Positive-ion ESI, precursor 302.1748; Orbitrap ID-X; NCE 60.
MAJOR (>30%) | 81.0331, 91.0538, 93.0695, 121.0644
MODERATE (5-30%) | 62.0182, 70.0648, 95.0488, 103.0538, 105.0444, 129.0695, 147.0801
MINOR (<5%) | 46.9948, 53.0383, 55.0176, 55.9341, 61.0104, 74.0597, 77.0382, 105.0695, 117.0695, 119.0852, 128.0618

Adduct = [M+H]+
Neutral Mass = 301.1678
Candidate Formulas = C8H21F2N7O3 (+0.4 ppm), C18H23NO3 (-0.9 ppm), C10H25ClFN5O2 (-1.9 ppm), C11H23N7OS (-3.2 ppm); 12 CHNOPSFCl formulas within 5 ppm
Formula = C18H23NO3
Fragments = 129.0695 C10H9+, 121.0644 C8H9O+, 93.0695 C7H9+, 91.0538 C7H7+, 81.0331 C5H5O+
Diagnostic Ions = 91.0538 = benzyl/tropylium; 77.0382 = phenyl
Smiles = CC(O)(CNC(=O)CCCc1ccccc1)Cc1ccco1
